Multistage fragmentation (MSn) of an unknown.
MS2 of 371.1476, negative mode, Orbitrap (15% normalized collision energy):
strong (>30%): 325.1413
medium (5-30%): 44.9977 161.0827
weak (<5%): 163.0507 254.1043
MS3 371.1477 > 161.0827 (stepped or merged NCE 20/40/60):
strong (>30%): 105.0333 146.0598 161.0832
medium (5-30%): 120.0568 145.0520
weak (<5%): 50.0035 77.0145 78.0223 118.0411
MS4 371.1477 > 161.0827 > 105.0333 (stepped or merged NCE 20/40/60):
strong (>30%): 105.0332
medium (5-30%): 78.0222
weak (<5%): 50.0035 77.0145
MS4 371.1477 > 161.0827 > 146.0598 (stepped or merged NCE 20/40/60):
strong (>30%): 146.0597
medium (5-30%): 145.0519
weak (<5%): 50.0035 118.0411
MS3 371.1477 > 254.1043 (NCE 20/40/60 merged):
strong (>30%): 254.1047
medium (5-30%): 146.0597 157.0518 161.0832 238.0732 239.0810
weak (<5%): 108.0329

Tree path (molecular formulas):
C17H19N6O4- -(C9H10N2O4)-> C8H9N4- -(CH3)-> C7H6N4-
So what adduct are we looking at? [M+HCOO]-. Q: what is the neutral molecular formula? C16H18N6O2. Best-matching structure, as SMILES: n1cc(NC(=O)NCc2cccnc2OC)cc2c(C)nn(C)c12.
